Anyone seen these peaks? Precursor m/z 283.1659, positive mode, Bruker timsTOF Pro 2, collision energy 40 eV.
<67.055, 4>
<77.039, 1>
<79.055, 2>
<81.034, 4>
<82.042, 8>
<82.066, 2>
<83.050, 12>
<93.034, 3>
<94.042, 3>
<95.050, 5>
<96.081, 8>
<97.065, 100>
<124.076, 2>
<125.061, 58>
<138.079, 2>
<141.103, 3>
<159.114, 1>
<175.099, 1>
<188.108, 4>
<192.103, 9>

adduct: [M+H]+
formula: C14H22N2O4
precursor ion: C14H23N2O4+
fragments: 125.061 C7H9O2+; 97.065 C6H9O+; 83.050 C5H7O+
smiles: COCc1ccc(CN2CCCC(O)(CC(N)=O)C2)o1
name: 2-(3-hydroxy-1-{[5-(methoxymethyl)furan-2-yl]methyl}piperidin-3-yl)acetamide
